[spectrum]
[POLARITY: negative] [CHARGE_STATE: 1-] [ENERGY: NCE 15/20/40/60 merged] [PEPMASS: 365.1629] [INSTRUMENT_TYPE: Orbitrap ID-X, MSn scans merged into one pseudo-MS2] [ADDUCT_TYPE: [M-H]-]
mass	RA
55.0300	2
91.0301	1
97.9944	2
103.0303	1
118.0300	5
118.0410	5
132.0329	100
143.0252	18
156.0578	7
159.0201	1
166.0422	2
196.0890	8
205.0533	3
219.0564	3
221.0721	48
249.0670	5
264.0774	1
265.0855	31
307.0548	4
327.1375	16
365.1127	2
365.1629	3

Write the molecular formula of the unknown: C20H22N4O3
Compound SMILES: O=C(NCc1ccccc1)Nc1ccc2onc(CN3CCOCC3)c2c1
